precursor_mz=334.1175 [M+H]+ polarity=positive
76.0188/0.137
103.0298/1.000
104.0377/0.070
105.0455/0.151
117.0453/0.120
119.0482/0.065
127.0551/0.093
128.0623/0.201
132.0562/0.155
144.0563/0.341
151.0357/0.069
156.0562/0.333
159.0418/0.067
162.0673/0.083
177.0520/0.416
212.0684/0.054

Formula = C17H14F3N3O
Precursor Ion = C17H15F3N3O+
Fragments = 212.0684 C11H9F3N+, 162.0673 C8H8N3O+, 159.0418 C8H6F3+, 151.0357 C9H5F2+, 117.0453 C7H5N2+
Rdbe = 11
Smiles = N#Cc1ccc(N2CC(O)CC2c2cccc(C(F)(F)F)c2)nc1
Instrument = Bruker timsTOF Pro 2
Collision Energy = 60 eV
Ccs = 176.1
